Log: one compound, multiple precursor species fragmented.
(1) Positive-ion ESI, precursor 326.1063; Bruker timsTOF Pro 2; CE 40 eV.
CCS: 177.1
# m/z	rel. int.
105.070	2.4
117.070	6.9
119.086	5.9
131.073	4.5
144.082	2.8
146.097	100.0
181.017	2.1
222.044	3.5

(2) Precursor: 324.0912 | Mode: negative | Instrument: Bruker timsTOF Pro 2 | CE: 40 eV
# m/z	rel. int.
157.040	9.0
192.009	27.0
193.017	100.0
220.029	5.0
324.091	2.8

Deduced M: 325.0990 from 326.1063 as [M+H]+, 325.0985 from 324.0912 as [M-H]-.
Q: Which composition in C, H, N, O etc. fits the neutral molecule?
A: C18H16ClN3O
Q: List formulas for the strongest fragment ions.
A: from the [M-H]- precursor, 220.029 C10H7ClN3O-, 193.017 C9H6ClN2O-, 192.009 C9H5ClN2O-, 157.040 C9H5N2O-
Q: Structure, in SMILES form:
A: c1cc(Cl)cc2nc(CN3CCc4ccccc4C3)[nH]c(=O)c12
